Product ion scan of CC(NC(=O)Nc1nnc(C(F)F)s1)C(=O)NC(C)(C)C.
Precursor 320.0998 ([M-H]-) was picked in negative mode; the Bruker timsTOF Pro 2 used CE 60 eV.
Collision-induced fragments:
(72.986, 48) (74.971, 64) (81.976, 55) (87.057, 3)(C3H7N2O-) (108.980, 17) (129.987, 100)(C3HFN3S-) (143.119, 8)(C7H15N2O-) (149.993, 99)(C3H2F2N3S-)
Ion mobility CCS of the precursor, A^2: 170.8
